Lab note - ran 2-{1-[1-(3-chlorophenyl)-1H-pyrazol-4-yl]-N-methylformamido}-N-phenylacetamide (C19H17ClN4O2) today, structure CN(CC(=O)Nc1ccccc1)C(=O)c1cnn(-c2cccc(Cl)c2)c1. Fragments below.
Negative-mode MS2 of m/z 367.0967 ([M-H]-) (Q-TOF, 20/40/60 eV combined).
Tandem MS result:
[367.0981 12 [C19H16ClN4O2-]; 274.0395 83 [C13H9ClN3O2-]; 259.0171 32 [C12H6ClN3O2-]; 248.0600 26 [C12H11ClN3O-]; 240.0788 10; 203.0012 8 [C10H4ClN2O-]; 197.0594 6; 177.0227 100 [C9H6ClN2-]; 163.0880 26 [C9H11N2O-]; 148.0156 6; 126.0117 15; 121.0413 70 [C6H5N2O-]; 106.0176 21; 92.0509 41 [C6H6N-]]
